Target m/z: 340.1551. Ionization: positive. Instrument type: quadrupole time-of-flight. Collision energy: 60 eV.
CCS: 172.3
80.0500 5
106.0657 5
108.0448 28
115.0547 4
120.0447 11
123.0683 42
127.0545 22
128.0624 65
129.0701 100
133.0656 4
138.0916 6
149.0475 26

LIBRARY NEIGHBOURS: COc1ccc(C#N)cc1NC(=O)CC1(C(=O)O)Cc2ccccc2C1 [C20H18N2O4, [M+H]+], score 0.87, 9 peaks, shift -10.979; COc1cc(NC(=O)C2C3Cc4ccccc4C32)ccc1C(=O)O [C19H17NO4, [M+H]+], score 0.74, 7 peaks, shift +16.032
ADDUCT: [M+H]+
CANDIDATE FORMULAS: C17H22FNO5 (-1.1 ppm), C20H21NO4 (+2.3 ppm), C13H18FN7O3 (+6.8 ppm), C18H20F3NO2 (+9.5 ppm); 47 CHNOPSFCl formulas within 10 ppm
FORMULA: C20H21NO4
SMILES: COc1ccccc1N(C)C(=O)CC1(C(=O)O)Cc2ccccc2C1
